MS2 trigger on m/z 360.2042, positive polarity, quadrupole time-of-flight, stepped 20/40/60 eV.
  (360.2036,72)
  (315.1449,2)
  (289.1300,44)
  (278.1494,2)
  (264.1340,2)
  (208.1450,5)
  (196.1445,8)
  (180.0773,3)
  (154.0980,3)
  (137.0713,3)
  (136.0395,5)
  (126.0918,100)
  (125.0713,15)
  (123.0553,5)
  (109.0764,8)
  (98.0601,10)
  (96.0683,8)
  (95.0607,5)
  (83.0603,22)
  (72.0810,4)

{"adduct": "[M+H]+", "neutral_mass": "359.1957", "formula": "C18H25N5O3", "precursor_ion": "C18H26N5O3+", "smiles": "c1(C2C(CNC(=O)c3conc3C3CC3)OCCN2CC)cncn1C"}
